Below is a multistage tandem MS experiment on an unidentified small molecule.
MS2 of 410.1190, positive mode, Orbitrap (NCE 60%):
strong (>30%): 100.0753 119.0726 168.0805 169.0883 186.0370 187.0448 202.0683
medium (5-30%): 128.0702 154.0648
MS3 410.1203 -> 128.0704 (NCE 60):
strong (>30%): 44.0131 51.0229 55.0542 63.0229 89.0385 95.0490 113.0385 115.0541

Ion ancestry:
C18H24N3O4S2+ -(C12H14N2O2S2)-> C6H10NO2+
1. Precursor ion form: [M+H]+
2. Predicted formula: C18H23N3O4S2
3. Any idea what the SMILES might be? CC(NC(=O)CCCCC(N)=O)c1ccccc1NS(=O)(=O)c1cccs1
